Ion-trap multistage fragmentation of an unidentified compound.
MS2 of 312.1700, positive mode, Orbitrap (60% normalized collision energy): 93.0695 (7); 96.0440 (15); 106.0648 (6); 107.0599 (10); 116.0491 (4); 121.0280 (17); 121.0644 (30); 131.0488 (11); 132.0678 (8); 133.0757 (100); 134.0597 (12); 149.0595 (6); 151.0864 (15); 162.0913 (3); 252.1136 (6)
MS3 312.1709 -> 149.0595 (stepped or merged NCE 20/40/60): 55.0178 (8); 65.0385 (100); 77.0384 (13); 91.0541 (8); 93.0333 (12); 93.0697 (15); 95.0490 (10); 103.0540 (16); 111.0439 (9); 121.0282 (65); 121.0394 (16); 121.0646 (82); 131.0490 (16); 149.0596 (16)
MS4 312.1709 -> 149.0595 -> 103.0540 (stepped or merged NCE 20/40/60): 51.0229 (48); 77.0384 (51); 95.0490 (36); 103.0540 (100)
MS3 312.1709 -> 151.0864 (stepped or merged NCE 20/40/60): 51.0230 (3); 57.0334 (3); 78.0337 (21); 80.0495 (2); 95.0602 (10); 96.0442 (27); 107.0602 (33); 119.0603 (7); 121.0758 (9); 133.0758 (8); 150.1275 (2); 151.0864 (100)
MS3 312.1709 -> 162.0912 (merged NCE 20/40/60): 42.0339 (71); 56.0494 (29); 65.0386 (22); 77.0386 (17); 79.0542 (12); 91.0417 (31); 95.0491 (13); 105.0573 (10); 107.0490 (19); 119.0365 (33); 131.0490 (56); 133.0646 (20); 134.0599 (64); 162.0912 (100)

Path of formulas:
C18H22N3O2+ -(C9H13N3)-> C9H9O2+ -(CH2O2)-> C8H7+
C18H22N3O2+ -(C8H10N2O)-> C10H12NO+
Which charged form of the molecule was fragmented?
[M+H]+
Deduce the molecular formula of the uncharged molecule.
C18H21N3O2
Candidate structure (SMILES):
CCOc1ccccc1C(=O)N(C)C1CN(c2ccccn2)C1
